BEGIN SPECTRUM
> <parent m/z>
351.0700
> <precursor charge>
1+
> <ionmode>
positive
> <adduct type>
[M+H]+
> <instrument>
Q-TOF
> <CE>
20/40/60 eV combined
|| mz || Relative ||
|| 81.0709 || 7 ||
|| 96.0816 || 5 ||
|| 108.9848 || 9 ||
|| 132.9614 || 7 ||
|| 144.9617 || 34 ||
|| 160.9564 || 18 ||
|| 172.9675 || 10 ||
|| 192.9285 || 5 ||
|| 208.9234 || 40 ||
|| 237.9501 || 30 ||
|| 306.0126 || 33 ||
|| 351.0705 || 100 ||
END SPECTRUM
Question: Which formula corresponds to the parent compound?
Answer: C14H20Cl2N2O2S
Question: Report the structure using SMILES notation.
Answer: CN(C)C1(CNS(=O)(=O)c2c(Cl)cccc2Cl)CCCC1
